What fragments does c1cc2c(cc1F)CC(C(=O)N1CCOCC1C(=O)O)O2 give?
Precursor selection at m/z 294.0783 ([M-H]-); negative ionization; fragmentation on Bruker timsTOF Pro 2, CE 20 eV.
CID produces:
strong, 30-100%: 181.030
medium, 5-30%: 86.061 [C4H8NO-] / 137.041 [C8H6FO-] / 163.019 / 250.089 [C13H13FNO3-] / 294.079 [C14H13FNO5-]
weak, 0-5%: 131.050 [C9H7O-] / 170.043 [C11H5FN-]
Ion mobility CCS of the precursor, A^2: 242.6
